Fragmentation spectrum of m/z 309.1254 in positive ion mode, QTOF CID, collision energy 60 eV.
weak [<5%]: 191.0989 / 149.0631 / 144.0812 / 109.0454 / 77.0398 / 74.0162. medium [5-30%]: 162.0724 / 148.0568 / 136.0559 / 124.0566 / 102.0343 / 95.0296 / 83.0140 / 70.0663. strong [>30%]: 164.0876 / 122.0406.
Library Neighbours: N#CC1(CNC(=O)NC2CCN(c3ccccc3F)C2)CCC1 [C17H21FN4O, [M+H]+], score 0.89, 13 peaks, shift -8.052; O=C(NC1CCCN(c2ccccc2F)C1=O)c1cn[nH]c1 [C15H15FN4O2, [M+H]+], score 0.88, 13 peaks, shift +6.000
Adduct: [M+H]+
Candidate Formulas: C15H17FN2O4 (+2.9 ppm), C12H21ClF4O2 (+4.9 ppm), C9H18FN6O3P (+6.2 ppm); 44 CHNOPSFCl formulas within 10 ppm
Formula: C15H17FN2O4
Fragments: 164.0876 C10H11FN+, 162.0724 C10H9FN+, 124.0566 C7H7FN+, 122.0406 C7H5FN+, 95.0296 C6H4F+
Smiles: CC(C(=O)O)C(=O)NC1CCCN(c2ccccc2F)C1=O
Name: 2-{[1-(2-fluorophenyl)-2-oxopiperidin-3-yl]carbamoyl}-2-methylacetic acid
